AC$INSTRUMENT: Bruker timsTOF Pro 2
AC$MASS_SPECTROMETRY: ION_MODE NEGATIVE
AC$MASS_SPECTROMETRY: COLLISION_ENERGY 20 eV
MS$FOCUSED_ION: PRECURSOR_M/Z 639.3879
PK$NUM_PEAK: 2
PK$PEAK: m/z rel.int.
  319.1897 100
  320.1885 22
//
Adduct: [2M-H]-
Formula: C15H24N6O2
Fragments: 319.1897 C15H23N6O2-
Rdbe: 7
